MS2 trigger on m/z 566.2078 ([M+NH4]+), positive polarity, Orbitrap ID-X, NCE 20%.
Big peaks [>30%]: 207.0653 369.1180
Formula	C23H32O15
Rdbe	8
Class	Hydroxycinnamic acids and derivatives
Smiles	COc1cc(C=CC(=O)OC2C(O)C(CO)OC2(CO)OC2OC(CO)C(O)C(O)C2O)cc(OC)c1O
Name	Sibiricose A6
Main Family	Polygalaceae
